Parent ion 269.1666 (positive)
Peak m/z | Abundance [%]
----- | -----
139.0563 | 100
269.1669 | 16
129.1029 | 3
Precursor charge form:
[M+H]+
Assigned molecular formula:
C14H21FN2O2
Give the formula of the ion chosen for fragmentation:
C14H22FN2O2+
Annotate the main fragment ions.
139.0563 C8H8FO+, 129.1029 C6H13N2O+
Structure, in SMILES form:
COc1ccc(CN2CCN(CCO)CC2)cc1F
Instrument:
Bruker timsTOF Pro 2
CE:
20 eV
CCS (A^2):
167.8
